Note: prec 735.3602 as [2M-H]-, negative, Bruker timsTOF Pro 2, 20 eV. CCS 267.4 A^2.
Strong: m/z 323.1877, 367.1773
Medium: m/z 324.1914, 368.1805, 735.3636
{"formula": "C20H24N4O3", "fragments": "367.1773 C20H23N4O3-, 323.1877 C19H23N4O-", "smiles": "Cc1ccc(C2CC2C(=O)N2CCCC(n3cc(C(=O)O)nn3)C2)cc1C"}
